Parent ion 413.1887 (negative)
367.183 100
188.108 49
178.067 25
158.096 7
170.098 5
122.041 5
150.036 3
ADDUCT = [M+HCOO]-
FORMULA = C22H25FN2O2
FRAGMENTS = 367.183 C22H24FN2O2-; 188.108 C12H14NO-; 178.067 C10H9FNO-
SMILES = CC(C(=O)NCc1ccc(F)cc1)N1CC2(CCOCC2)c2ccccc21
INSTRUMENT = Bruker timsTOF Pro 2
COLLISION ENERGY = 40 eV
CCS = 207.8
